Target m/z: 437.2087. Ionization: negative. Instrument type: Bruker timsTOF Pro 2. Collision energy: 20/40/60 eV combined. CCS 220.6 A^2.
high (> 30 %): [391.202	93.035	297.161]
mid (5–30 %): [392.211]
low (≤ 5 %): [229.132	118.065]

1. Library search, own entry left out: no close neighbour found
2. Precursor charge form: [M+HCOO]-
3. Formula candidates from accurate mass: C24H28N2O3 (+1.3 ppm), C14H29ClF4N6 (+6.8 ppm), C14H31F3N4O3S (+9.2 ppm); 64 CHNOPSFCl formulas within 10 ppm
4. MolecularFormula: C24H28N2O3
5. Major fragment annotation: 391.202 C24H27N2O3-, 297.161 C18H21N2O2-, 93.035 C6H5O-
6. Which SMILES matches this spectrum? O=C(NCc1ccc(COc2ccccc2)cc1)C1CCN(C(=O)C2CC2)CC1
7. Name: 1-cyclopropanecarbonyl-N-{[4-(phenoxymethyl)phenyl]methyl}piperidine-4-carboxamide
